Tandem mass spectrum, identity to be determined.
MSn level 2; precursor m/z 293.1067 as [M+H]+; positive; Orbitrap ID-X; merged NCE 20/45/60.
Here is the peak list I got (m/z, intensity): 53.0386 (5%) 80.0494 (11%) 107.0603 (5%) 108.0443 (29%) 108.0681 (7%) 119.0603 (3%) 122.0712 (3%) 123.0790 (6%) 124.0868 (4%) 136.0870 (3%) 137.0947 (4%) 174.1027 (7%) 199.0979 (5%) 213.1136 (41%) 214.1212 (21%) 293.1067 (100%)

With [M+H]+ as the ion type, we get M = 293.1067 - 1.0073 = 292.0994.
Q: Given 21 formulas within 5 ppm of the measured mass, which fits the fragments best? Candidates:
C13H16N4O2S +0.1 ppm, 100%
C10H14F2N4O4 +3.8 ppm, 51%
C8H11F3N8O -4.7 ppm, 86%
Only C13H16N4O2S explains m/z 214.1212, assigning it to C12H14N4+; C8H11F3N8O does not.
The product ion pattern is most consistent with C13H16N4O2S (mass error +0.1 ppm, RDBE 8).
Here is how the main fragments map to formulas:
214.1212 C12H14N4+, loss of CH3O2S
213.1136 C12H13N4+, loss of CH4O2S
199.0979 C11H11N4+, loss of C2H6O2S
123.0790 C6H9N3+, loss of C7H8NO2S
108.0681 C6H8N2+, loss of C7H9N2O2S
107.0603 C6H7N2+, loss of C7H10N2O2S
80.0494 C5H6N+, loss of C8H11N3O2S
Explained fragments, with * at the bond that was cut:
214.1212 *c1ccc(CNc2cc(CC)ncn2)cn1
213.1136 *c1ccc(CNc2cc(CC)ncn2)cn1
199.0979 *Cc1cc(NCc2ccc(*)nc2)ncn1
123.0790 *Nc1cc(CC)ncn1
Structure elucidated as CCc1cc(NCc2ccc(S(C)(=O)=O)nc2)ncn1; its formula is C13H16N4O2S.
